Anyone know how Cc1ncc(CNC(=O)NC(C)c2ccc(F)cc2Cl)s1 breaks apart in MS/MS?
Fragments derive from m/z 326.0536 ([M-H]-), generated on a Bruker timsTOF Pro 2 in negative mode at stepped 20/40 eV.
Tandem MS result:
strong (>30%): 127.0333
medium (5-30%): 86.0058 98.0078 111.9853 155.0077 162.0359 198.0096
Collision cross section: 174.7
